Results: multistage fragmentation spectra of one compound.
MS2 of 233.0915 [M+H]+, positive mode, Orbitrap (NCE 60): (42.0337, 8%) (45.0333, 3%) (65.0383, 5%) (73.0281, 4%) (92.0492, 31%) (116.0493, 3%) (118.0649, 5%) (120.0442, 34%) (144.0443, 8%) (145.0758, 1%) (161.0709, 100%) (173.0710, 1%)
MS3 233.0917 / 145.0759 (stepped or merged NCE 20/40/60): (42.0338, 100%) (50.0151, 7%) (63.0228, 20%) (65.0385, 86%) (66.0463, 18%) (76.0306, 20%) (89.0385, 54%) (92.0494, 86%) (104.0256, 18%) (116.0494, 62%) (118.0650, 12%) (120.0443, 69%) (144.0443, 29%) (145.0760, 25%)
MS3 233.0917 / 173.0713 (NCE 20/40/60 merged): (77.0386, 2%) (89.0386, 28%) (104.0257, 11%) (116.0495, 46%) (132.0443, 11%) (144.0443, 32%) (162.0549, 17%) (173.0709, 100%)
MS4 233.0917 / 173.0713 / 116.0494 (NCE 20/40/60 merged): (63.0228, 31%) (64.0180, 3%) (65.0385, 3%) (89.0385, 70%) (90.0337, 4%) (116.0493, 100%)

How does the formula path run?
C12H13N2O3+, minus C3H4O3 gives C9H9N2+
C12H13N2O3+, minus C2H4O2 gives C10H9N2O+, minus C2H3NO gives C8H6N+
MolecularFormula: C12H12N2O3
Known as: 3-(2-METHYL-4-OXO-4H-QUINAZOLIN-3-YL)-PROPIONIC ACID
Annotated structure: Cc1nc2ccccc2c(=O)n1CCC(=O)O
